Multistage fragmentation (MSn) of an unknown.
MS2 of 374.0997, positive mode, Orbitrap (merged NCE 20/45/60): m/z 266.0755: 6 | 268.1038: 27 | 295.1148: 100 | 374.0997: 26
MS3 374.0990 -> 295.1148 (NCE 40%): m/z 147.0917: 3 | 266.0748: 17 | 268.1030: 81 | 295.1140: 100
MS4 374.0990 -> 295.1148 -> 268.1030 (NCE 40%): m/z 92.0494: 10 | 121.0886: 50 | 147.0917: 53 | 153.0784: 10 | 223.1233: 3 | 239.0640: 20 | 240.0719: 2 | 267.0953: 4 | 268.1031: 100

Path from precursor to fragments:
C18H20N3O2S2+ -(CH3O2S)-> C17H17N3S+ -(CHN)-> C16H16N2S+
{"adduct": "[M+H]+", "formula": "C18H19N3O2S2", "smiles": "CCCc1cc(-c2nc(-c3ccc(NS(C)(=O)=O)cc3)cs2)ccn1"}
